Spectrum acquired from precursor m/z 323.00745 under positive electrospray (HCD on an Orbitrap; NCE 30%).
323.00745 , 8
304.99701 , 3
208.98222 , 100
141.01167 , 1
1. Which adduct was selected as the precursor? [M+H]+
2. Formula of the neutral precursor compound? C14H11ClN2OS2
3. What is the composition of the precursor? C14H12ClN2OS2+
4. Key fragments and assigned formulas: 208.98222 C10H6ClOS+
5. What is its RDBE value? 10
6. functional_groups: amide; benzene ring; thiophene; thiazole; aryl chloride
7. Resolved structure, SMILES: Cc1ccc2c(Cl)c(C(=O)Nc3nc(C)cs3)sc2c1
